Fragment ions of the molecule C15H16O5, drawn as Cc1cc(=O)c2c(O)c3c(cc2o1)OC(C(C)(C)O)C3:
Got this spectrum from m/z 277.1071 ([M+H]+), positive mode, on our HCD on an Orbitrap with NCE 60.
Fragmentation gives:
abundant at m/z 205.0501.
less abundant at m/z 177.0551 165.0185 217.0503 189.0550 141.0183 151.0391 229.0503 137.0235 243.0658.
low abundance at m/z 183.0293 244.0739 123.0077 55.0177 67.0177 59.0490.
